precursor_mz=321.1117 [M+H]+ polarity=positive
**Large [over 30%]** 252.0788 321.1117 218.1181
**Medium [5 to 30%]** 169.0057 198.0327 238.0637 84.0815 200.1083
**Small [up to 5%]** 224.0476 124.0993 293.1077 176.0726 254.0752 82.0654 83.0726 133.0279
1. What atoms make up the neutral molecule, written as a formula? C15H17ClN4O2
2. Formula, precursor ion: C15H18ClN4O2+
3. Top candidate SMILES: O=C(O)c1cccc(CN2CCCC(n3ccnn3)C2)c1Cl
4. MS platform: Bruker timsTOF Pro 2
5. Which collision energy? 20 eV
6. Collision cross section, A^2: 173.2
